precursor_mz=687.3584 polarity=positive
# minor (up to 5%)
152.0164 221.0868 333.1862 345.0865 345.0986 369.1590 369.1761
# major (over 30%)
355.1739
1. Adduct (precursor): [2M+Na]+
2. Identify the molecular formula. C17H24N4O3
3. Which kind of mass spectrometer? Bruker timsTOF Pro 2
4. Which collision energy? stepped 20/40/60 eV
5. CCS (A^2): 245.2
